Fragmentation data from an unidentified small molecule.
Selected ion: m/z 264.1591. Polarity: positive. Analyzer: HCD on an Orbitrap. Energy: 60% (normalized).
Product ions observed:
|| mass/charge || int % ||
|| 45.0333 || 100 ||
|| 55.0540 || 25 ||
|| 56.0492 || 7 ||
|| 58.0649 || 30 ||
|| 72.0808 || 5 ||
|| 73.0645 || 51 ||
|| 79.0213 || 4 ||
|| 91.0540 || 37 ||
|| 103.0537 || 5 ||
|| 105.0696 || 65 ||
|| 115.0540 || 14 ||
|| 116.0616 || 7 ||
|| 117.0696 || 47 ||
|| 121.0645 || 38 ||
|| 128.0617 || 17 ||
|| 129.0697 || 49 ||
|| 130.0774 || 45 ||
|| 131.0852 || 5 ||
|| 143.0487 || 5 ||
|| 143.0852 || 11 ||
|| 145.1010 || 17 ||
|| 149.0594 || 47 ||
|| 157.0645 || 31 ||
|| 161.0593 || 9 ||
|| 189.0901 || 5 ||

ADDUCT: [M+H]+
FORMULA: C15H21NO3
SMILES: CCOC1CCNC(c2ccc(C(=O)OC)cc2)C1
